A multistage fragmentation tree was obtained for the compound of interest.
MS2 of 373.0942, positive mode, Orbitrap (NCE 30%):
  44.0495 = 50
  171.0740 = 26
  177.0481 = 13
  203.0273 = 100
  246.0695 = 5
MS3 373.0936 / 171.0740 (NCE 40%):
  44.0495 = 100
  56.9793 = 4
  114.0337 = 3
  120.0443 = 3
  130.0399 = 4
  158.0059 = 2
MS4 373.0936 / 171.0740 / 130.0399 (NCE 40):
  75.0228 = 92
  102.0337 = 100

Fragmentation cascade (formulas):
C15H16F3N4O2S+, minus C10H6N2OS gives C5H10F3N2O+
1. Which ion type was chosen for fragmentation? [M+H]+
2. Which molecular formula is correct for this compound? C15H15F3N4O2S
3. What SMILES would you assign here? c1snc(-c2ccccc2)c1NC(=O)NC(C)C(=O)NCC(F)(F)F
